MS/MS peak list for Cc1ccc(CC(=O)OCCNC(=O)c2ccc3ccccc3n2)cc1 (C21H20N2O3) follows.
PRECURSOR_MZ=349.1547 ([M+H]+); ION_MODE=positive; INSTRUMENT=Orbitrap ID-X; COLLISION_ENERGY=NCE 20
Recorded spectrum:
+++ [> 30 %]: 217.0975 [C12H13N2O2+], 199.0867 [C12H11N2O+]
++ [5–30 %]: 349.1538 [C21H21N2O3+], 174.0551 [C10H8NO2+]
+ [≤ 5 %]: 105.0696 [C8H9+]
